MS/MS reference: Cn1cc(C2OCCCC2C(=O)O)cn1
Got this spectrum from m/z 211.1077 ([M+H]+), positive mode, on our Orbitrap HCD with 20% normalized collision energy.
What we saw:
S > 30 % | 211.108 [C10H15N2O3+]
M 5–30 % | 83.060 [C4H7N2+]; 129.054 [C6H9O3+]
W ≤ 5 % | 101.059 [C5H9O2+]; 55.054 [C4H7+]; 83.049 [C5H7O+]
